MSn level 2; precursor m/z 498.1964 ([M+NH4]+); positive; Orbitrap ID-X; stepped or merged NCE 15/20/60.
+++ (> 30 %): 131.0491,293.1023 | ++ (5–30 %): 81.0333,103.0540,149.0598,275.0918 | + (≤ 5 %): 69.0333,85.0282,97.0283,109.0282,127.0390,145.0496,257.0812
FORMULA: C23H28O11
SMILES: COC(=O)C1=CC(O)C(O)C(OC2OC(COC(=O)C=Cc3ccccc3)C(O)C(O)C2O)C1
